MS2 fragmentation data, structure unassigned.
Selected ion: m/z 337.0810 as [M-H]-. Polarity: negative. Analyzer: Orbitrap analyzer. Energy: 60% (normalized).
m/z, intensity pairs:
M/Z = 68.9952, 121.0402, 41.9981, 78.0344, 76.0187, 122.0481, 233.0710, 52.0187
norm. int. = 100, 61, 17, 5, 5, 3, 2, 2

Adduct [M-H]- -> M = 337.0810 + 1.0073 = 338.0883 Da
Of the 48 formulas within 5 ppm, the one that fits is C16H13F3N2O3 (+1.3 ppm, RDBE 10).
Fragments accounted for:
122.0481 C6H6N2O-, loss of C10H6F3O2
121.0402 C6H5N2O-, loss of C10H7F3O2
78.0344 C5H4N-, loss of C11H8F3NO3
76.0187 C5H2N-, loss of C11H10F3NO3
68.9952 CF3-, loss of C15H12N2O3
41.9981 CNO-, loss of C15H12F3NO2; cyanate
Fragmentation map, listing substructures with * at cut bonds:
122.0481 *NC(=O)c1ccc(*)cn1
121.0402 *NC(=O)c1ccc(*)cn1
78.0344 *c1ccc(*)nc1
76.0187 *c1ccc(*)nc1
Structure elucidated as C(=O)(O)c1ccc(C(=O)NC(CC(F)(F)F)c2ccccc2)nc1; its formula is C16H13F3N2O3.
Remember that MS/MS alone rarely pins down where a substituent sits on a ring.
